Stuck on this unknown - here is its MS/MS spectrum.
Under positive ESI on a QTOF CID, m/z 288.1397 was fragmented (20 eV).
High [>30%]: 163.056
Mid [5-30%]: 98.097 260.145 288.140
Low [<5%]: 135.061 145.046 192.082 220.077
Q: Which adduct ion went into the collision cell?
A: [M+H-NH3]+
Q: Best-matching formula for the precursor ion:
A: C17H19FNO2+
Q: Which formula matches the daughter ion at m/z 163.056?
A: C10H8FO+
Q: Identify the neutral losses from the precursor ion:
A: CO (carbon monoxide) to 260.145
Q: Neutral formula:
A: C17H21FN2O2
Q: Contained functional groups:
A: amide; benzene ring; aryl fluoride
Q: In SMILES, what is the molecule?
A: NC(=O)CN(C(=O)C1CC1c1ccc(F)cc1)C1CCCC1
